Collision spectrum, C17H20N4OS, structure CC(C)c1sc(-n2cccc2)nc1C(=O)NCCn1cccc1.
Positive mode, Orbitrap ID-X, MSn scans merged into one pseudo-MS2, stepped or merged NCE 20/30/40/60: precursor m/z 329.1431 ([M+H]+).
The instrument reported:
329.143 8 C17H21N4OS+
311.133 53 C17H19N4S+
278.153 5
262.101 100 C13H16N3OS+
219.059 19 C11H11N2OS+
218.075 31 C11H12N3S+
202.043 5 C10H8N3S+
201.048 6 C11H9N2S+
191.064 65 C10H11N2S+
186.115 5
126.037 11 C6H8NS+
110.006 21
109.011 11 C6H5S+
99.026 13
94.065 13 C6H8N+
67.054 7
65.038 18 C5H5+
58.995 15
45.033 7
